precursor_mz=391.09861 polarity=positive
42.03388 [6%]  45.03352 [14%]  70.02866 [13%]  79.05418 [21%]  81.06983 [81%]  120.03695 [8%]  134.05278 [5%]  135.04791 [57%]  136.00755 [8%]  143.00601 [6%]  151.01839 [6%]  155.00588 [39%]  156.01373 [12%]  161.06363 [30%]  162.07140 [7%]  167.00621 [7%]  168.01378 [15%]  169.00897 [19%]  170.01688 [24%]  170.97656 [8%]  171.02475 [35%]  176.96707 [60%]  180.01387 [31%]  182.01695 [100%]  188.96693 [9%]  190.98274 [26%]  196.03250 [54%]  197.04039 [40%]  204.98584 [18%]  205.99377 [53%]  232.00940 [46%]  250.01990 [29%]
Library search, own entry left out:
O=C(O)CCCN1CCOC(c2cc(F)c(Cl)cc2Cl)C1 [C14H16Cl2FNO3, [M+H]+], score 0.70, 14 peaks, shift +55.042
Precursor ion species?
[M+H]+
Neutral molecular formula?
C17H21Cl2FN2O3
Annotated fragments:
232.00940 C10H9Cl2FN+; 205.99377 C8H7Cl2FN+; 196.03250 C10H8ClFN+; 182.01695 C9H6ClFN+; 180.01387 C10H6ClF+; 176.96707 C7H4Cl2F+; 155.00588 C8H5ClF+; 81.06983 C6H9+
IHD?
7
Structural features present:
alcohol; urea; benzene ring; morpholine; aryl fluoride; aryl chloride
Top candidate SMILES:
O=C(NC1CCC(O)CC1)N1CCOC(c2cc(F)c(Cl)cc2Cl)C1
MS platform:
Orbitrap ID-X
Which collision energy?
60% (normalized)
